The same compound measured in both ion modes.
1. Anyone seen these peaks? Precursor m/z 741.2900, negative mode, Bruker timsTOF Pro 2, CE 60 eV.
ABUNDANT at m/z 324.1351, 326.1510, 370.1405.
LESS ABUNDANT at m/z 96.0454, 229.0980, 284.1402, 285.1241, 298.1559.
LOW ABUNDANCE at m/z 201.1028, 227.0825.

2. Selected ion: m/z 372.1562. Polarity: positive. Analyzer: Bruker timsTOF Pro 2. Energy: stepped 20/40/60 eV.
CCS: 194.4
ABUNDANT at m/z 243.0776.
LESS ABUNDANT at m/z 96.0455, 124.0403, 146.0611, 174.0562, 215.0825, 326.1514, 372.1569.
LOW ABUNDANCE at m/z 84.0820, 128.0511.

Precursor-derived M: 371.1486 from 741.2900 as [2M-H]-; 371.1489 from 372.1562 as [M+H]+.
What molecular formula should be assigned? C19H21N3O5. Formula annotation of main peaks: from the [M+H]+ precursor, 326.1514 C18H20N3O3+; 243.0776 C13H11N2O3+; 174.0562 C10H8NO2+; 124.0403 C6H6NO2+; 96.0455 C5H6NO+. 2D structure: Cc1nc(C)c(C(=O)Nc2cccc(C(=O)N3CCCCC3C(=O)O)c2)o1.
